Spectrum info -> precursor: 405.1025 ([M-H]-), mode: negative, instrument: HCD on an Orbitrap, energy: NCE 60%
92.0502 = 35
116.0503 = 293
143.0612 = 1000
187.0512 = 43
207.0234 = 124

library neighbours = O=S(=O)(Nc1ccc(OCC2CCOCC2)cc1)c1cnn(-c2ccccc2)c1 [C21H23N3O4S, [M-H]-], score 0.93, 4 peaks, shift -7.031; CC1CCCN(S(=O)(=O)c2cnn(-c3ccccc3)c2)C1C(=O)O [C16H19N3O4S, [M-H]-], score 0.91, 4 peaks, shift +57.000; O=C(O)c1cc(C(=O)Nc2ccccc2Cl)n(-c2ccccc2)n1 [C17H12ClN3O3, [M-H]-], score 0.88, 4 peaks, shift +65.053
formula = C21H18N4O3S
fragments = 207.0234 C9H7N2O2S-, 143.0612 C9H7N2-, 92.0502 C6H6N-
smiles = O=S(=O)(Nc1ccc(OCc2ccncc2)cc1)c1cnn(-c2ccccc2)c1
